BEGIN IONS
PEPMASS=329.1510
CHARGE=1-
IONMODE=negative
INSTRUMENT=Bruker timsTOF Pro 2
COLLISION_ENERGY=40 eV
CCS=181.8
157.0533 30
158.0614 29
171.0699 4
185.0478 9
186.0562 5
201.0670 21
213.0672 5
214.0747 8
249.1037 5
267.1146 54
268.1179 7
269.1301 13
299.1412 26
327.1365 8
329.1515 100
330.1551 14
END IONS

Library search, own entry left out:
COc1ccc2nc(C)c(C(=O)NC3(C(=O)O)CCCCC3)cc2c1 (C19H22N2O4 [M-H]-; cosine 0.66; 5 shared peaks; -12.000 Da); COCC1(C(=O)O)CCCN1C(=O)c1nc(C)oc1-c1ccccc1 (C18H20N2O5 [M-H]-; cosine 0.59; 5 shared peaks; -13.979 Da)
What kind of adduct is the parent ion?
[M-H]-
Uncharged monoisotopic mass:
330.1580
Candidate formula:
C18H22N2O4
Give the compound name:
3-[3-(hydroxymethyl)-3-(methoxymethyl)pyrrolidine-1-carbonyl]-7-methylquinolin-4-ol
Q: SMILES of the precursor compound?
C(O)C1(COC)CCN(C(=O)c2cnc3cc(C)ccc3c2O)C1
